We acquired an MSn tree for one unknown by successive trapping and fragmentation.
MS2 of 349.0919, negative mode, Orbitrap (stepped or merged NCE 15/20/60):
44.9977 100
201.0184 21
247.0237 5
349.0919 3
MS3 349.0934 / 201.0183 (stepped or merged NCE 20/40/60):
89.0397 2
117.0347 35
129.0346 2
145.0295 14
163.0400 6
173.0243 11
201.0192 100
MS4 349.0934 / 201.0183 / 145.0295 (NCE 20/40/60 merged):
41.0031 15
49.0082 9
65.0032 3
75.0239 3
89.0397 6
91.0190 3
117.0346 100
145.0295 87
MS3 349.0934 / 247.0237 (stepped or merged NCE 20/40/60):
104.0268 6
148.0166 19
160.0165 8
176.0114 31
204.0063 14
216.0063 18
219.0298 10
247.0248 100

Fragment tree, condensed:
C17H17O8-, minus C6H12O4 gives C11H5O4-, minus C2O2 gives C9H5O2-
{"adduct": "[M+HCOO]-", "formula": "C16H16O6", "class": "Phenylpropanoids and polyketides > Coumarins and derivatives", "np_class": "Shikimates and Phenylpropanoids; Coumarins", "name": "Oxypeucedanin", "smiles": "CC(C)(O)C(O)COc1c2ccoc2cc2oc(=O)ccc12", "main_family": "Apiaceae"}
